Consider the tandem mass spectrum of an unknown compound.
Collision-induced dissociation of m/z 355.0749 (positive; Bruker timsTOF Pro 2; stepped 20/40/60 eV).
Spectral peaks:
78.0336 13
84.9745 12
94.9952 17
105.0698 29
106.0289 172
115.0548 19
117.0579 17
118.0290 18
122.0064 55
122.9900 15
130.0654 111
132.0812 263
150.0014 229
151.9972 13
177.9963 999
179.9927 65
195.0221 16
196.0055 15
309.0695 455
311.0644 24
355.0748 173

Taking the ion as [M+H]+, the neutral mass is 355.0749 - 1.0073 = 354.0676 Da.
Mass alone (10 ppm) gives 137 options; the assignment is C18H14N2O4S, error +0.6 ppm, RDBE 13.
Sub-formulas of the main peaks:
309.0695 C17H13N2O2S+, loss of formic acid (or H2O + CO) (CH2O2)
177.9963 C8H4NO2S+, loss of C10H11NO2
150.0014 C7H4NOS+, loss of C11H11NO3
132.0812 C9H10N+, loss of C9H5NO4S
130.0654 C9H8N+, loss of C9H7NO4S
122.0064 C6H4NS+, loss of C12H11NO4
Fragment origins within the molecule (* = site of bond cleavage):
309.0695 *C1Cc2ccccc2CN1C(=O)c1csc(-c2ccoc2)n1
177.9963 *C(=O)c1csc(-c2ccoc2)n1
150.0014 *c1csc(-c2ccoc2)n1
132.0812 *C1Cc2ccccc2CN1*
Hit: 2-[2-(furan-3-yl)-1,3-thiazole-4-carbonyl]-1,2,3,4-tetrahydroisoquinoline-3-carboxylic acid, C18H14N2O4S, O=C(O)C1Cc2ccccc2CN1C(=O)c1csc(-c2ccoc2)n1
